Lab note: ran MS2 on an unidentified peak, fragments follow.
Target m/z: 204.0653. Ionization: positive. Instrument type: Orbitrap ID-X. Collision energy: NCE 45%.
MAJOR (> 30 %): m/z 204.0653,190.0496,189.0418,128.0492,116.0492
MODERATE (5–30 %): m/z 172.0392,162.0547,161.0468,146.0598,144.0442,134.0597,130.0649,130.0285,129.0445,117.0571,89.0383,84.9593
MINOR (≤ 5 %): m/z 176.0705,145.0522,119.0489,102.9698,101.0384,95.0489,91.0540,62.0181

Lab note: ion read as [M+H]+, so M = 204.0653 - 1.0073 = 203.0580 Da.
Got 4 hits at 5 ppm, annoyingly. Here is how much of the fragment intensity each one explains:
C9H11F2NS 0.0 ppm, 29%
C11H9NO3 -1.1 ppm, 97%
C6H10ClN5O +3.1 ppm, 1%
C5H10N5O2P +4.0 ppm, 68%
best_formula=C11H9NO3 ppm_error=-1.1 rdbe=8
Diagnostic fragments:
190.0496 C10H8NO3+, loss of CH2
189.0418 C10H7NO3+, loss of a methyl radical (CH3)
172.0392 C10H6NO2+, loss of methanol (CH4O)
162.0547 C9H8NO2+, loss of C2H2O
161.0468 C9H7NO2+, loss of C2H3O
146.0598 C9H8NO+, loss of C2H2O2
128.0492 C9H6N+, loss of C2H4O3
117.0571 C8H7N+, loss of C3H3O3
116.0492 C8H6N+, loss of C3H4O3
Pretty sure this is COc1cc(C(=O)O)c2ccccc2n1 - formula checks out as C11H9NO3.
